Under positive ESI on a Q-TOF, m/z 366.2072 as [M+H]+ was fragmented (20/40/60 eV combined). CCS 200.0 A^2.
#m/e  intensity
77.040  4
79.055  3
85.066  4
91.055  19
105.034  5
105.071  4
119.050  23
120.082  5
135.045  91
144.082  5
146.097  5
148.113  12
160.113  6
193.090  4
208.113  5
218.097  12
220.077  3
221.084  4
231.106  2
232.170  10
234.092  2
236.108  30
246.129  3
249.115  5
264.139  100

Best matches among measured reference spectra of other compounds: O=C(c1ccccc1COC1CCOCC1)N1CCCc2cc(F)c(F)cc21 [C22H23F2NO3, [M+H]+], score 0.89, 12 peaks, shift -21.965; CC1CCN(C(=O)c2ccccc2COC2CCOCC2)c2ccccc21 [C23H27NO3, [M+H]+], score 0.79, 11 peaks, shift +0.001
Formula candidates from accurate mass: C23H27NO3 (+2.3 ppm), C13H28FN7O2S (-2.7 ppm), C11H27F4N7S (+4.0 ppm), C21H26F3NO (+9.0 ppm), C20H29ClFN3 (-9.5 ppm); 38 CHNOPSFCl formulas within 10 ppm
Formula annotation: C23H27NO3
Identify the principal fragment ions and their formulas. 264.139 C18H18NO+, 236.108 C16H14NO+, 135.045 C8H7O2+
SMILES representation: Cc1ccc2c(c1)N(C(=O)c1ccccc1COC1CCOCC1)CCC2
